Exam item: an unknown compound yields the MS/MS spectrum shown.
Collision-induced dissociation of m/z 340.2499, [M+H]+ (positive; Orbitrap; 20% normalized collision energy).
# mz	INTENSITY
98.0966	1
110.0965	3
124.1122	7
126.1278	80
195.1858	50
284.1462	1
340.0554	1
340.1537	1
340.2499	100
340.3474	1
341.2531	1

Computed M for [M+H]+: 340.2499 - 1.0073 = 339.2426
A 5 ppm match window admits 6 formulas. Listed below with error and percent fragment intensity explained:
C20H29N5 +1.0 ppm, 99%
C17H30FN5O -2.4 ppm, 99%
C19H34ClN3 -4.4 ppm, 99%
Fragment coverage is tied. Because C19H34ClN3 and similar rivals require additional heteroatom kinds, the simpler C20H29N5 is chosen (+1.0 ppm; RDBE 9).
Sub-formulas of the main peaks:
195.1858 C12H23N2+, loss of C8H7N3
126.1278 C8H16N+, loss of C12H14N4
124.1122 C8H14N+, loss of C12H16N4
The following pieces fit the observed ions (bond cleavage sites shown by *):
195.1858 *C1CCCN1C1CCN(CCC)CC1
126.1278 *C1CCN(CCC)CC1
124.1122 *C1CCN(CCC)CC1
Identified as 4-[2-(5-PHENYL-4H-1,2,4-TRIAZOL-3-YL)PYRROLIDIN-1-YL]-1-PROPYLPIPERIDINE (C20H29N5); SMILES: C(C)CN1CCC(N2CCCC2c2nc(-c3ccccc3)n[nH]2)CC1
